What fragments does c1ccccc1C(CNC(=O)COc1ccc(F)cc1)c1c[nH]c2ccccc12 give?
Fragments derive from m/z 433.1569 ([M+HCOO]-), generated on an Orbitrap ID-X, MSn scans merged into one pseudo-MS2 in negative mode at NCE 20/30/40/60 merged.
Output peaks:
# +++, over 30%
110.041	168.046
# ++, 5 to 30%
90.035	111.025	387.149
